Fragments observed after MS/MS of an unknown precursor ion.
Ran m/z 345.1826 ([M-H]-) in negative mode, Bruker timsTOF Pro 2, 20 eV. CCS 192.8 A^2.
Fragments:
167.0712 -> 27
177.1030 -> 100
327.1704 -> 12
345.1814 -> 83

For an [M-H]- ion, the uncharged species has mass 345.1826 + 1.0073 = 346.1899 Da.
38 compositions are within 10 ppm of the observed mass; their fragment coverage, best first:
C12H26N8O2S -0.2 ppm, 100%
C16H27FN2O5 -1.5 ppm, 100%
C19H26N2O4 +1.8 ppm, 100%
C17H31O5P -3.0 ppm, 100%
C15H22N8O2 +9.5 ppm, 100%
Fragment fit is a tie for C19H26N2O4 and C17H31O5P. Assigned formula C19H26N2O4 (+1.8 ppm, RDBE 8).
So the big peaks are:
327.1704 C19H23N2O3-, loss of water (H2O)
177.1030 C10H13N2O-, loss of C9H12O3
167.0712 C9H11O3-, loss of C10H14N2O
Bond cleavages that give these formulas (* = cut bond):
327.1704 *C(=O)C1(CC(=O)Nc2ccc(C(=O)NCC)cc2C)CCCCC1
177.1030 *Nc1ccc(C(=O)NCC)cc1C
167.0712 *C(=O)CC1(C(=O)O)CCCCC1
Answer: C19H26N2O4, CCNC(=O)c1ccc(NC(=O)CC2(C(=O)O)CCCCC2)c(C)c1
